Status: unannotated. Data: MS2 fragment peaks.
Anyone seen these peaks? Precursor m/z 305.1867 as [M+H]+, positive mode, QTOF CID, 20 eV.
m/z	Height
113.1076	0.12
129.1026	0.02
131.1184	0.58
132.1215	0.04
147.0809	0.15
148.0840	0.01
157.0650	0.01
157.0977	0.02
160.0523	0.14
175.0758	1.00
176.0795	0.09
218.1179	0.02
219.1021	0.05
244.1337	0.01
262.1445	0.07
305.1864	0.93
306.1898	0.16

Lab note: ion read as [M+H]+, so M = 305.1867 - 1.0073 = 304.1794 Da.
A 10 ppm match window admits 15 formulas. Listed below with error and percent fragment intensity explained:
C14H25FN2O4 -1.4 ppm, 34%
C17H24N2O3 +2.4 ppm, 88%
C11H25N6O2P +5.8 ppm, 30%
C10H21FN8O2 +7.5 ppm, 77%
C14H28N2O3S -8.7 ppm, 30%
Consensus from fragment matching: C17H24N2O3 (+2.4 ppm error, RDBE 7).
Candidate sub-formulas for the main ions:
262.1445 C15H20NO3+, loss of C2H5N
175.0758 C11H11O2+, loss of C6H14N2O
160.0523 C10H8O2+, loss of C7H17N2O
147.0809 C10H11O+, loss of C7H14N2O2
131.1184 C6H15N2O+, loss of C11H10O2
113.1076 C6H13N2+, loss of C11H12O3
Structural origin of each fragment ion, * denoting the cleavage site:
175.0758 *C(=O)C1CC1c1ccccc1OC
160.0523 *Oc1ccccc1C1CC1C(*)=O
147.0809 *C1CC1c1ccccc1OC
131.1184 *N1CCN(CCO)CC1
Hit: 2-{4-[2-(2-methoxyphenyl)cyclopropanecarbonyl]piperazin-1-yl}ethan-1-ol, C17H24N2O3, COc1ccccc1C1CC1C(=O)N1CCN(CCO)CC1
